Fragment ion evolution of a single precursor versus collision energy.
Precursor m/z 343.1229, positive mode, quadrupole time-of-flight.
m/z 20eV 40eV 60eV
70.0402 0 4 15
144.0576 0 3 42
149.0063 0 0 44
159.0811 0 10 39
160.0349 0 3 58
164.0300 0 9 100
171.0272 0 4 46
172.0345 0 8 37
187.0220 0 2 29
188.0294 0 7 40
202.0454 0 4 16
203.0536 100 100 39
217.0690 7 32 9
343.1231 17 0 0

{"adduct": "[M+H]+", "formula": "C17H18N4O2S", "smiles": "COc1ccc(-c2csc(CNC(=O)C(C)n3cncn3)c2)cc1", "name": "N-{[4-(4-methoxyphenyl)thiophen-2-yl]methyl}-2-(1H-1,2,4-triazol-1-yl)propanamide"}
